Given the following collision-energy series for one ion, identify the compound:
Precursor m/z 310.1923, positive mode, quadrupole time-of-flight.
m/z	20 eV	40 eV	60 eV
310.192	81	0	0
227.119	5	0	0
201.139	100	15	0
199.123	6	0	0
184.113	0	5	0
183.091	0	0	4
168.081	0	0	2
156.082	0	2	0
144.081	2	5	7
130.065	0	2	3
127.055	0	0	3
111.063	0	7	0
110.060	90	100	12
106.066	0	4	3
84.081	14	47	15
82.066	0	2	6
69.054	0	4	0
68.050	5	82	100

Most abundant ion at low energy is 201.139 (C13H17N2+); at high energy it is 68.050 (C4H6N+).
Q: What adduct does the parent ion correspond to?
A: [M+H]+
Q: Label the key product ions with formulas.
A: 201.139 C13H17N2+; 110.060 C6H8NO+; 84.081 C5H10N+; 68.050 C4H6N+
Q: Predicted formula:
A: C19H23N3O
Q: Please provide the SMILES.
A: Cc1noc(C)c1CN1CCC(c2c[nH]c3ccccc23)CC1
Q: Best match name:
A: 3-{1-[(3,5-dimethyl-1,2-oxazol-4-yl)methyl]piperidin-4-yl}-1H-indole
